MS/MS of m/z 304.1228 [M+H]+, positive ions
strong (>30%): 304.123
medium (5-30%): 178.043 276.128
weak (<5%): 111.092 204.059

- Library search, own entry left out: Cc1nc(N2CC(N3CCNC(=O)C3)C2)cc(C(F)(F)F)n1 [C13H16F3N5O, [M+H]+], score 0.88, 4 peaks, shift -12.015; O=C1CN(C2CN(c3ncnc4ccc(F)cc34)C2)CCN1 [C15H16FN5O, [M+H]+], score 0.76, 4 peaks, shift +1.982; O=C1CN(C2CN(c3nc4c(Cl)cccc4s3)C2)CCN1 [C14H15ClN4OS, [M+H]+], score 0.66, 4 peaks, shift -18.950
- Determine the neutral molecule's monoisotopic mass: 303.1154
- What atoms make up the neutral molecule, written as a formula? C14H17N5OS
- Exercise: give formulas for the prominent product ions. 276.128 C13H18N5S+; 178.043 C8H8N3S+; 111.092 C6H11N2+
- MS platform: Orbitrap ID-X
- Collision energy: NCE 20
